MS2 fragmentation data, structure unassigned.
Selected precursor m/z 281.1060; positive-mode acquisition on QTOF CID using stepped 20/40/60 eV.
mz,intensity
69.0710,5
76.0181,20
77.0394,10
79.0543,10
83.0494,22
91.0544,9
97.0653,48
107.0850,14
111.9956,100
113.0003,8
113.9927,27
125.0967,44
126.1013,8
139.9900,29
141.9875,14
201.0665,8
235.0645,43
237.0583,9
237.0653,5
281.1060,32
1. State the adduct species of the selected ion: [M+H]+
2. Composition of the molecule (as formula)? C14H17ClN2O2
3. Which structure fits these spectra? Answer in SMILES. CC(=O)Nc1cc(Cl)ccc1C(=O)N1CCCCC1
